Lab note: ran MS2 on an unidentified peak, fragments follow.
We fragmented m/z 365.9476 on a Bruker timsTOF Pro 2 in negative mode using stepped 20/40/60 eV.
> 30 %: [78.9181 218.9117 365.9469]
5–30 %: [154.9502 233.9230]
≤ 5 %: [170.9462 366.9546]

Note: [M-H]- assumed; M = 365.9476 + 1.0073 = 366.9549 Da.
Allowing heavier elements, C11H14BrNO4S2 fits at +0.3 ppm (RDBE 5).
Subformula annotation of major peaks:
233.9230 C6H5BrNO2S-, loss of C5H8O2S
218.9117 C6H4BrO2S-, loss of C5H9NO2S
154.9502 C6H4Br-, loss of C5H9NO4S2
78.9181 Br-, loss of C11H13NO4S2; bromide
Product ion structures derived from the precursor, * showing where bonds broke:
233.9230 *NS(=O)(=O)c1ccc(Br)cc1
218.9117 *S(=O)(=O)c1ccc(Br)cc1
154.9502 *c1ccc(Br)cc1
Pretty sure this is CSCCC(NS(=O)(=O)c1ccc(Br)cc1)C(=O)O - formula checks out as C11H14BrNO4S2.
